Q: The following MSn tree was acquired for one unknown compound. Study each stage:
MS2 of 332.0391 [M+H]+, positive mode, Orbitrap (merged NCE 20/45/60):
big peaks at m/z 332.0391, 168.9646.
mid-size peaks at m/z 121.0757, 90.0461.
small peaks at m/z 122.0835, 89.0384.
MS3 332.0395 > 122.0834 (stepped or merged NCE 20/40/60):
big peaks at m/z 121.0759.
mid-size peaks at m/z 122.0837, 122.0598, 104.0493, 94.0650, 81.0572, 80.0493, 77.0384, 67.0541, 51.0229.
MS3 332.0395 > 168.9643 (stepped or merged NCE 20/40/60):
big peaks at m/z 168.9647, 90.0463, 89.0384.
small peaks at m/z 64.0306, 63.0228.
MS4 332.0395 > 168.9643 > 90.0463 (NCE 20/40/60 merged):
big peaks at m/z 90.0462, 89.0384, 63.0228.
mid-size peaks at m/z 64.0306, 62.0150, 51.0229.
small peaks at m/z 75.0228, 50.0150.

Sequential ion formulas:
C15H15BrN3O+ -(C8H9N3O)-> C7H6Br+ -(Br)-> C7H6+
FORMULA	C15H14BrN3O
SMILES	O=C(NCc1ccc(Br)cc1)c1cc2c(nn1)CCC2
